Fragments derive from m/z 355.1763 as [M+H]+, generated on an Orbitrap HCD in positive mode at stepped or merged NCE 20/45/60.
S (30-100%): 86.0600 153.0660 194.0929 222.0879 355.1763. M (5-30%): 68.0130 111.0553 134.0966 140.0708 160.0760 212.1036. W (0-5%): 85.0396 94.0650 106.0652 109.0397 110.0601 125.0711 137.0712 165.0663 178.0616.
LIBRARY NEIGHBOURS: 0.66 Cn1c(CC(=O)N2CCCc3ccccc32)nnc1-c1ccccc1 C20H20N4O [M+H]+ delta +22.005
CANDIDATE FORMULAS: C19H22N4O3 (-0.5 ppm), C14H25F3N4OS (-3.1 ppm), C14H31ClN4S2 (+3.3 ppm); 25 CHNOPSFCl formulas within 5 ppm
FORMULA: C19H22N4O3
FRAGMENTS: 222.0879 C10H12N3O3+, 194.0929 C9H12N3O2+, 134.0966 C9H12N+, 86.0600 C4H8NO+, 68.0130 C3H2NO+
GROUPS: amide; benzene ring; morpholine; pyrimidine
SMILES: CC1Cc2ccccc2N1C(=O)Cc1nc(=O)cc(N2CCOCC2)[nH]1
